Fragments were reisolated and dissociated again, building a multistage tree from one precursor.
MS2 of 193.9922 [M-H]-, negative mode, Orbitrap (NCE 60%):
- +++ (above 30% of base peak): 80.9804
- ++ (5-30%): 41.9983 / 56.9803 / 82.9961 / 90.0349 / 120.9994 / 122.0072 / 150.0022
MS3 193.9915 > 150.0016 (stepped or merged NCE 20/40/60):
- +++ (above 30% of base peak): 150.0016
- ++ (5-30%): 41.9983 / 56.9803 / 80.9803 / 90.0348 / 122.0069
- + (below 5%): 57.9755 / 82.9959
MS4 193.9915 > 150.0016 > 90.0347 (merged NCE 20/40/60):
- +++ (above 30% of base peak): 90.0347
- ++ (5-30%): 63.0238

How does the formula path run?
C8H4NO3S- -(CO2)-> C7H4NOS- -(COS)-> C6H4N-
formula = C8H5NO3S
smiles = c1c[nH]c(=O)c2sc(C(=O)O)cc12
